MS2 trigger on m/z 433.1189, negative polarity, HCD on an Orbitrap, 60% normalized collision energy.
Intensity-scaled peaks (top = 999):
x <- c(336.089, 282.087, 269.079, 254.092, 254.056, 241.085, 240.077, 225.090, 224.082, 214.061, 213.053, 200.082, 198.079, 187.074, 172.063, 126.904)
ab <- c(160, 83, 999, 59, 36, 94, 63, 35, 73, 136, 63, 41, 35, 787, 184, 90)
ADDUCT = [M-H]-
FORMULA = C19H22N4O6S
NAME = 3-[4-METHOXY-3-(MORPHOLINE-4-SULFONYL)PHENYL]-2-METHYL-4H,5H,6H,7H,8H-PYRAZOLO[1,5-A][1,3]DIAZEPINE-5,8-DIONE
SMILES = COc1ccc(-c2c(C)nn3c2NC(=O)CCC3=O)cc1S(=O)(=O)N1CCOCC1
